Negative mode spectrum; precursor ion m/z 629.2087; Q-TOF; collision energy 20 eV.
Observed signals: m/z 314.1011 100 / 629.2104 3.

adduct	[2M-H]-
formula	C15H16F3NO3
fragments	314.1011 C15H15F3NO3-
